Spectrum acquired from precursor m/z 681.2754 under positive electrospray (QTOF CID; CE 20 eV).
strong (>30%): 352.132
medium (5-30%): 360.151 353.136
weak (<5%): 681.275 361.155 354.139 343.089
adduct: [2M+Na]+
formula: C19H20FNO3
fragments: 352.132 C19H20FNNaO3+
